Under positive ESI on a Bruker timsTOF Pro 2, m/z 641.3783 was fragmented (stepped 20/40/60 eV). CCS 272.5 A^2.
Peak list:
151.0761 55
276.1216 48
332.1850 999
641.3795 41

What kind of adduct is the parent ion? [2M+Na]+
Formula: C17H27NO4
Proposed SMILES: CCOCC(=O)N(Cc1ccc(OC)cc1OC)C(C)(C)C
